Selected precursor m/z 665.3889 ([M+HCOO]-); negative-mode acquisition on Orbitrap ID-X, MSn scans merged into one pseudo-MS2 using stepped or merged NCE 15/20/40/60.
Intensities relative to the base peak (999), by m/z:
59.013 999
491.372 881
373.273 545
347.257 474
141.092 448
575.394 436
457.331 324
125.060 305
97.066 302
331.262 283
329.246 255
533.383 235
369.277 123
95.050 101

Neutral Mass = 620.3924
Formula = C35H56O9
Np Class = Terpenoids / Triterpenoids / Dammarane and Protostane triterpenoids
Smiles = C=C(C)C(O)CCC(C)(O)C1(O)CCC2(C)C1C(OC(C)=O)CC1C3(C)CCC(OC(=O)CC(=O)O)C(C)(C)C3CCC12C
Reported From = Betula pendula
